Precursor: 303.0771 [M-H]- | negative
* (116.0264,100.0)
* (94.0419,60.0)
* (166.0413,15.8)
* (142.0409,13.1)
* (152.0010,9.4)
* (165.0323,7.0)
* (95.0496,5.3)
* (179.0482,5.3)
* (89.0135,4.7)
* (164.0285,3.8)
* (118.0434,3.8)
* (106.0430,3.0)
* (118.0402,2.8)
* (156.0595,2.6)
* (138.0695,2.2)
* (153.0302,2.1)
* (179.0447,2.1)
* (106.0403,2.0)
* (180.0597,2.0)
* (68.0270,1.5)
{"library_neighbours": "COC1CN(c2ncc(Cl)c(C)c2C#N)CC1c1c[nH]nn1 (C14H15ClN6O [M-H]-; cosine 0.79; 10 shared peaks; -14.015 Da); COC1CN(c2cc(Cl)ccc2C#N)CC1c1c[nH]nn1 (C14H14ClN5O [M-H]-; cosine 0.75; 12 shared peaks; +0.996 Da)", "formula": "C13H13ClN6O", "groups": "methoxy, nitrile, pyridine, pyrrolidine, aryl chloride", "smiles": "COC1CN(c2ncc(C#N)cc2Cl)CC1c1c[nH]nn1", "instrument": "Bruker timsTOF Pro 2", "collision_energy": "60 eV", "ccs": "174.1"}
